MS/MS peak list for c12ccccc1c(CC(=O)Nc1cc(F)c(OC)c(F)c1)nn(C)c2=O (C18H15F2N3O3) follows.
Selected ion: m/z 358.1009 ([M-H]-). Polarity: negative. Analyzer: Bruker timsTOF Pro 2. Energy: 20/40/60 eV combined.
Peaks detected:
(102.034, 185), (122.004, 34), (158.048, 149), (170.006, 136), (173.072, 1000)
(199.051, 21), (343.075, 33), (358.100, 194)
CCS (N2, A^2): 195.3
